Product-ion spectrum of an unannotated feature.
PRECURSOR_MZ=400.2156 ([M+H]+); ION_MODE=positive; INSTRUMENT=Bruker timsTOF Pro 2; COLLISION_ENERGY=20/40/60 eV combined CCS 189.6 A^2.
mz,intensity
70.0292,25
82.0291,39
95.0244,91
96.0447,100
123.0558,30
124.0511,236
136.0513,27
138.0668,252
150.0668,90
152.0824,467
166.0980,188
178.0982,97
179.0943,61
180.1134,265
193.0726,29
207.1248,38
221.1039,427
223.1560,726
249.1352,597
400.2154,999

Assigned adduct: [M+H]+. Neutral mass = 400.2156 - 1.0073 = 399.2083 Da.
Within 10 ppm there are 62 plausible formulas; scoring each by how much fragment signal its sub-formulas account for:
C18H27F2N5O3 +0.3 ppm, 100%
C19H31FN3O3P -1.0 ppm, 100%
C20H31ClFN3O2 -1.4 ppm, 100%
C21H26FN5O2 +3.2 ppm, 100%
C16H27ClFN9 +5.3 ppm, 100%
Equally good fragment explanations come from C21H26FN5O2 and C18H27F2N5O3. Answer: C21H26FN5O2, with +3.2 ppm error and RDBE 11.
How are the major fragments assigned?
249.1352 C12H17N4O2+, loss of C9H10FN
221.1039 C10H13N4O2+, loss of C11H14FN
180.1134 C9H14N3O+, loss of C12H13FN2O
138.0668 C6H8N3O+, loss of C15H19FN2O
124.0511 C5H6N3O+, loss of C16H21FN2O
Explained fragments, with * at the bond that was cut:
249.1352 *C(=O)N1CCCN(c2nccc(OCC)n2)CC1
221.1039 *Oc1ccnc(N2CCCN(C(*)=O)CC2)n1
138.0668 *N(*)c1nccc(OCC)n1
What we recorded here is 4-(4-ethoxypyrimidin-2-yl)-N-[(1R,2S)-2-(3-fluorophenyl)cyclopropyl]-1,4-diazepane-1-carboxamide, with formula C21H26FN5O2 and SMILES c1ccc(F)cc1C1CC1NC(=O)N1CCCN(c2nccc(OCC)n2)CC1.
